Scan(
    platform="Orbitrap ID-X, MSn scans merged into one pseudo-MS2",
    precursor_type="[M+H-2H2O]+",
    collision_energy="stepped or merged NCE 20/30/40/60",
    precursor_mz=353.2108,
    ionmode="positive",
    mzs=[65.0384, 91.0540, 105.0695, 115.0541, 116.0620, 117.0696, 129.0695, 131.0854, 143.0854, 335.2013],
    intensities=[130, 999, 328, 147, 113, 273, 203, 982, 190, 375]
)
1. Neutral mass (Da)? 388.2250
2. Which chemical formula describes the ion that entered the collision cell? C23H29O3+
3. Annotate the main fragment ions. 335.2013 C23H27O2+, 131.0854 C10H11+, 91.0540 C7H7+
4. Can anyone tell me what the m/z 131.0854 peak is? C10H11+
5. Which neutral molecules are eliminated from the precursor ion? H2O (water) to 335.2013
6. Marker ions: 91.0540 = benzyl/tropylium
7. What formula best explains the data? C23H32O5
8. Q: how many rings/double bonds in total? 8
9. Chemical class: Lipids and lipid-like molecules > Fatty Acyls
10. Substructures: carboxylic acid; alcohol; benzene ring
11. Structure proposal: OC1CC(O)C(CC=CCCCC(=O)O)C1C=CC(O)CCc1ccccc1
12. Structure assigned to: Bimatoprost Acid
